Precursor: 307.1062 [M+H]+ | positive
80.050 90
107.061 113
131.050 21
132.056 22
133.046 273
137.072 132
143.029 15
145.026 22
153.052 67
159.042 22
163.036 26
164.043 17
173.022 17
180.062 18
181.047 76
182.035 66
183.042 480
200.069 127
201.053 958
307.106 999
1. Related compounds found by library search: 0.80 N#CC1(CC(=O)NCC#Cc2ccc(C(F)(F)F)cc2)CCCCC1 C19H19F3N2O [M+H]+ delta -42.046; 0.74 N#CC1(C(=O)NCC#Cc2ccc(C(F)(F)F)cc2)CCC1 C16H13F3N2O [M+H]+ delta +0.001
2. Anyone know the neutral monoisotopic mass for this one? 306.0980
3. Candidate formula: C16H13F3N2O
4. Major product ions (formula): 200.069 C10H9F3N+, 183.042 C10H6F3+, 153.052 C9H7F2+, 137.072 C7H9N2O+, 80.050 C5H6N+
5. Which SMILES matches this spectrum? N#CC1(CC(=O)NCC#Cc2ccc(C(F)(F)F)cc2)CC1
6. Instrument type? Bruker timsTOF Pro 2
7. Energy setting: stepped 20/40/60 eV
8. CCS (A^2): 173.6
